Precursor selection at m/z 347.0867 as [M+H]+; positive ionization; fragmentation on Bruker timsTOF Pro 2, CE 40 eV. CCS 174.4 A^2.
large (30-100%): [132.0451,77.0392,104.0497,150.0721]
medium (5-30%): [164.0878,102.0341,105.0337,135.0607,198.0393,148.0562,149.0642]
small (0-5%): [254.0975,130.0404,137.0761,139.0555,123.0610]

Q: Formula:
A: C17H15FN2O3S
Q: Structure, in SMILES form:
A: O=S(=O)(Cc1noc2ccccc12)N1CCc2cc(F)ccc2C1
